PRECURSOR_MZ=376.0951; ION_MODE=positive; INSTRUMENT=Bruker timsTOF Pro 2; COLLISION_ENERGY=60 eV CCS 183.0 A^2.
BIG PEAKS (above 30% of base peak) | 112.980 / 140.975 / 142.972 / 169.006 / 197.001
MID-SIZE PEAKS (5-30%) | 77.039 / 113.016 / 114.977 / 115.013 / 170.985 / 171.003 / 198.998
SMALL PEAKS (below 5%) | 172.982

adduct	[M+H]+
formula	C19H18ClNO5
smiles	COC(=O)C(Cc1ccccc1)NC(=O)c1cc(Cl)c2c(c1)OCCO2
